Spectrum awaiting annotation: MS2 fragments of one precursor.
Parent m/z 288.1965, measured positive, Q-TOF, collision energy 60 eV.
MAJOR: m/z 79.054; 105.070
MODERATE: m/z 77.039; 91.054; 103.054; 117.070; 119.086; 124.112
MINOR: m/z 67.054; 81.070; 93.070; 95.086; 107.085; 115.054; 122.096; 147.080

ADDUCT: [M+H]+
NEUTRAL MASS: 287.1885
FRAGMENTS: 105.070 C8H9+, 79.054 C6H7+, 77.039 C6H5+
DIAGNOSTIC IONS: 91.054 = benzyl/tropylium, 77.039 = phenyl
FORMULA: C18H25NO2
RDBE: 7
GROUPS: amide; alcohol; benzene ring; pyrrolidine
SMILES: C(=O)(CCc1ccc(C)cc1)N1CCC(O)C12CCCC2
